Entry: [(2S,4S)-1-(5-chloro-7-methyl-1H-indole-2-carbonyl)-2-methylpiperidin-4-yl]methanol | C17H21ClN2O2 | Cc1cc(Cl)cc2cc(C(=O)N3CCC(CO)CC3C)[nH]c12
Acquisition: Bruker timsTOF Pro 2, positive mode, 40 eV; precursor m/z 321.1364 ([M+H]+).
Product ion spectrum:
tall (over 30%) at m/z 130.123, 192.021.
medium (5 to 30%) at m/z 95.086, 96.083, 112.112, 137.016, 164.027.
short (up to 5%) at m/z 93.070, 110.097, 138.092.
CCS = 180.4
